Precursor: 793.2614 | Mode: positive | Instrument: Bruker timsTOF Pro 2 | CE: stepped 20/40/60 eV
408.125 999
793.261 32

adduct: [2M+Na]+
neutral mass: 385.1350
formula: C19H17F2N5O2
